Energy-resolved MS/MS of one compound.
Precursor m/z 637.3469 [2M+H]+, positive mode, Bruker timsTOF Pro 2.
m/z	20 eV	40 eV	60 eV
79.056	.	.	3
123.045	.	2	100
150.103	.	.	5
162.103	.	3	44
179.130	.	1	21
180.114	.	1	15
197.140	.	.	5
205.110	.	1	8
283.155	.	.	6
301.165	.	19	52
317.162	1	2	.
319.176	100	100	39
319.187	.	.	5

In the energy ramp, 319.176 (C16H23N4O3+) starts as the base peak and 123.045 (C7H7O2+) ends as it.
What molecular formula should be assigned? C16H22N4O3
Assigned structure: CCc1occc1C(=O)NCC1CC(c2nncn2C)CC1O
Exam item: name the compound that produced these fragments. 2-ethyl-N-{[(1R,2R,4S)-2-hydroxy-4-(4-methyl-4H-1,2,4-triazol-3-yl)cyclopentyl]methyl}furan-3-carboxamide
